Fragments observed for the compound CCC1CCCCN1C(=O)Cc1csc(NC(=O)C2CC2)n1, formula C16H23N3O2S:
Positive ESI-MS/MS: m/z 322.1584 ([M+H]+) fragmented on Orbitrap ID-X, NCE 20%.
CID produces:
**LARGE [over 30%]** 322.1580 [C16H24N3O2S+]
**MEDIUM [5 to 30%]** 254.1320 [C12H20N3OS+]; 114.1275 [C7H16N+]
